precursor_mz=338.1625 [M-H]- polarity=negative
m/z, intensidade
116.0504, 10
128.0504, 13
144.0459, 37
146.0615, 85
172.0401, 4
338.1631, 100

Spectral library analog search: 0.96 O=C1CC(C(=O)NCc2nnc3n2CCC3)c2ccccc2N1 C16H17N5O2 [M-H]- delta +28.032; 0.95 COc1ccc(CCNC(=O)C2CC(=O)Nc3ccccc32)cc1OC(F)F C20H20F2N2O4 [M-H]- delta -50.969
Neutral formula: C18H21N5O2
Any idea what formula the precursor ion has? C18H20N5O2-
Assigned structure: O=C1CC(C(=O)NCc2nnc3n2CCCCC3)c2ccccc2N1
Which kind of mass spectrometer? Bruker timsTOF Pro 2
Collision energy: stepped 20/40/60 eV
CCS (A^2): 176.2
